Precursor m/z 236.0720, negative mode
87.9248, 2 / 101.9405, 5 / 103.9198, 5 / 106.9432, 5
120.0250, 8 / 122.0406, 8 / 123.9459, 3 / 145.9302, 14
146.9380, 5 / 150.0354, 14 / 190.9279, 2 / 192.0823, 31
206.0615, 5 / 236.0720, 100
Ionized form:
[M-H]-
Formula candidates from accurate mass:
C15H11NO2 (+1.3 ppm), C8H11N7S (-1.6 ppm), C12H12FNO3 (-3.6 ppm), C7H15N3O4S (+4.0 ppm), C10H12ClN5 (+4.9 ppm); 10 CHNOPSFCl formulas within 5 ppm
Give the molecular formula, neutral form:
C12H12FNO3
Determine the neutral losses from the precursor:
CH2O (formaldehyde) to 206.0615; CO2 (carbon dioxide) to 192.0823
What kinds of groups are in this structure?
carboxylic acid, lactam, benzene ring, aryl fluoride
Elucidated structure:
O=C(O)C1CC(=O)N(Cc2cccc(F)c2)C1
Instrument:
Orbitrap ID-X
Which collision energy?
20% (normalized)
